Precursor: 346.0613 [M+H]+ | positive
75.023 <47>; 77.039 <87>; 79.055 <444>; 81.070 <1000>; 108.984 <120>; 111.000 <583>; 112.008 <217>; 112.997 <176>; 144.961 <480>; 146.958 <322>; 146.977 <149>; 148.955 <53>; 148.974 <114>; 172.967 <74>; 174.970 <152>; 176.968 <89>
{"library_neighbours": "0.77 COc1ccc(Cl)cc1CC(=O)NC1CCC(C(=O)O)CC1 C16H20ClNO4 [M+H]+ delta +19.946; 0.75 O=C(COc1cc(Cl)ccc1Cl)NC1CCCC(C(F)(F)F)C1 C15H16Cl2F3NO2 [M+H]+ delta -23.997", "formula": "C15H17Cl2NO4", "fragments": "144.961 C6H3Cl2+; 112.008 C6H5Cl+; 111.000 C6H4Cl+; 81.070 C6H9+; 79.055 C6H7+", "smiles": "O=C(COc1cc(Cl)ccc1Cl)NC1CCC(C(=O)O)CC1", "instrument": "Bruker timsTOF Pro 2", "collision_energy": "60 eV", "ccs": "185.5"}
